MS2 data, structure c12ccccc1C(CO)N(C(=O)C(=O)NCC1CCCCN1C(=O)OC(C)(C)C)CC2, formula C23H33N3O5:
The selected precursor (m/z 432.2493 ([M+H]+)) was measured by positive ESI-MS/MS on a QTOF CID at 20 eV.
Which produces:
m/z = 146.0969, 164.1060, 169.0973, 174.0913, 187.1104, 314.1862, 332.1979, 358.1768, 376.1869, 414.2382, 432.2436
Int. = 27, 9, 22, 15, 5, 89, 68, 88, 100, 57, 7
label = C10H12N+, C10H14NO+, C8H13N2O2+, C11H12NO+, -, C18H24N3O2+, C18H26N3O3+, C19H24N3O4+, C19H26N3O5+, C23H32N3O4+, -
